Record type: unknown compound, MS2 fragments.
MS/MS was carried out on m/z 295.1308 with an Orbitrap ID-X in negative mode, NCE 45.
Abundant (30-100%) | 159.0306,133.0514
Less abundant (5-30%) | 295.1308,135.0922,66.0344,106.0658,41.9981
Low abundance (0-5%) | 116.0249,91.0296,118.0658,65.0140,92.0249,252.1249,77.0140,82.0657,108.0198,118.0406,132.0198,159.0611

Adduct [M-H]- -> M = 295.1308 + 1.0073 = 296.1381 Da
15 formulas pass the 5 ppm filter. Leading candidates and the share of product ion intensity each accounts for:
C11H21FN2O6 -1.0 ppm, 55%
C15H16N6O -1.6 ppm, 99%
C10H16F4N6 +2.8 ppm, 27%
C14H20N2O5 +2.9 ppm, 28%
Only C15H16N6O explains m/z 116.0249, assigning it to C6H2N3-; C11H21FN2O6 does not.
Since C15H16N6O explains more fragment intensity than any rival, it was chosen (-1.6 ppm, RDBE 11).
Working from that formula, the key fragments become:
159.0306 C7H3N4O-, loss of C8H12N2
135.0922 C8H11N2-, loss of C7H4N4O
133.0514 C6H5N4-, loss of C9H10N2O
116.0249 C6H2N3-, loss of C9H13N3O
106.0658 C7H8N-, loss of C8H7N5O
91.0296 C5H3N2-, loss of C10H12N4O
41.9981 CNO-, loss of C14H15N5; cyanate
The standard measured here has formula C15H16N6O and structure Cn1nc2c(c1C(=O)Nc1ccc3ncnn3c1)CCCC2.
